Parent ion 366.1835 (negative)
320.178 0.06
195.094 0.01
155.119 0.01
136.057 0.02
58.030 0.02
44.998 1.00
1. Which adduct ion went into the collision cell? [M+HCOO]-
2. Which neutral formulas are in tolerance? C17H24FN3O2 (+0.1 ppm), C10H24FN9S (-2.0 ppm), C19H28ClNO (-2.0 ppm), C14H25F2N3O3 (-3.4 ppm), C10H21F2N9O (+4.9 ppm); 9 CHNOPSFCl formulas within 5 ppm
3. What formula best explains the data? C17H24FN3O2
4. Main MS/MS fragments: 320.178 C17H23FN3O2-
5. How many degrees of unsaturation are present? 7
6. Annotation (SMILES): CC(=O)N1CCC(CN(C)C(=O)NCc2ccc(F)c(C)c2)C1
7. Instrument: Orbitrap ID-X, MSn scans merged into one pseudo-MS2
8. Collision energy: NCE 15/20/40/60 merged
